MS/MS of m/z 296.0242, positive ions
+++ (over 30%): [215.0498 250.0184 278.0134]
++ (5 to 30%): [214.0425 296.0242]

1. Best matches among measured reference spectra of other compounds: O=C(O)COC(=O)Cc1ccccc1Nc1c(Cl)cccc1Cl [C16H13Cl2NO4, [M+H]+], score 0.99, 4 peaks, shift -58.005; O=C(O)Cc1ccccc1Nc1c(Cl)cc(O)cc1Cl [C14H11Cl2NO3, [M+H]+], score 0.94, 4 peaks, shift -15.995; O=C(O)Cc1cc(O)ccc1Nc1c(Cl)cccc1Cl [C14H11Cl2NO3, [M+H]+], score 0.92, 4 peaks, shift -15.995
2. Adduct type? [M+H]+
3. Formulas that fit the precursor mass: C8H8F2N3O5P (-0.1 ppm), C14H11Cl2NO2 (+0.8 ppm), C7H11Cl2N7S (-1.5 ppm), C9H10FNO7S (+2.4 ppm), C10H3F6N3O (-3.8 ppm); 27 CHNOPSFCl formulas within 5 ppm
4. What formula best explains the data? C14H11Cl2NO2
5. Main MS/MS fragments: 278.0134 C14H10Cl2NO+, 250.0184 C13H10Cl2N+, 215.0498 C13H10ClN+, 214.0425 C13H9ClN+
6. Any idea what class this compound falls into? Benzene and substituted derivatives / Halobenzenes
7. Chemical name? diclofenac
8. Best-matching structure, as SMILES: O=C(O)Cc1ccccc1Nc1c(Cl)cccc1Cl
9. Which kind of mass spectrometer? Orbitrap ID-X
10. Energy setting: NCE 15
